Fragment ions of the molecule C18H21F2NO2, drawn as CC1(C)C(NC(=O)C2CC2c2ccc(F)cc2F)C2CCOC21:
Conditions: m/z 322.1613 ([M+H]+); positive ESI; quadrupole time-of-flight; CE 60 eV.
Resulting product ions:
m/z | 180.038 | 163.036 | 153.052 | 151.036 | 143.030 | 133.046 | 127.036
Relative intensity | 7 | 91 | 28 | 37 | 30 | 100 | 99
annotation | C10H6F2O+ | C10H5F2+ | C9H7F2+ | C9H5F2+ | - | - | C7H5F2+
